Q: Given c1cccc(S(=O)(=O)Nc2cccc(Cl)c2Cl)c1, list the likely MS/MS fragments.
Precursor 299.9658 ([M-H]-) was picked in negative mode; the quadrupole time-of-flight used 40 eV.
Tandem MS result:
mz:93.034, abundance:10
mz:141.000, abundance:6, ann:C6H5O2S-
mz:158.965, abundance:48, ann:C6H3Cl2N-
mz:159.972, abundance:100, ann:C6H4Cl2N-
mz:164.050, abundance:5
mz:236.004, abundance:5
mz:263.988, abundance:4, ann:C12H7ClNO2S-
mz:299.966, abundance:32, ann:C12H8Cl2NO2S-
Ion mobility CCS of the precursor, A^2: 169.9
